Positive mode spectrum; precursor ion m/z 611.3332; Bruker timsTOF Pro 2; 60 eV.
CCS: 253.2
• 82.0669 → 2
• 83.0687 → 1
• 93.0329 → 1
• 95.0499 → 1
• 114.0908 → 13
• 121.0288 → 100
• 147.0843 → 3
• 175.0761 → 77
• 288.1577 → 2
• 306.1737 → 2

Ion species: [2M+H]+
Best-fit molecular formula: C17H23NO4
Which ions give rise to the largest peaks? 175.0761 C11H11O2+; 121.0288 C7H5O2+; 114.0908 C6H12NO+
Calculate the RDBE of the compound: 7
Key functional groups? amide; alcohol; methoxy; benzene ring; pyrrolidine
Deduced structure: COC1CC(CO)N(C(=O)c2ccc(OCC3CC3)cc2)C1
Name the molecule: [(2S,4S)-1-[4-(cyclopropylmethoxy)benzoyl]-4-methoxypyrrolidin-2-yl]methanol
